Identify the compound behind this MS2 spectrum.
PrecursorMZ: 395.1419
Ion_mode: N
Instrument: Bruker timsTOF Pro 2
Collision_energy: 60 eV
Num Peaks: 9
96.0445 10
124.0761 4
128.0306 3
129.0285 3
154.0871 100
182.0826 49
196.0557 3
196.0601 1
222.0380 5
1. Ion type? [M-H]-
2. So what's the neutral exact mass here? 396.1497
3. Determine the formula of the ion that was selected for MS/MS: C19H21F2N2O5-
4. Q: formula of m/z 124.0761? C7H10NO-
5. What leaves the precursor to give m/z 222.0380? C8H15NO3
6. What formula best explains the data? C19H22F2N2O5
7. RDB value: 9
8. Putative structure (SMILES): O=C(O)CCN(C(=O)C1CC(=O)N(c2cc(F)cc(F)c2)C1)C1CCOCC1
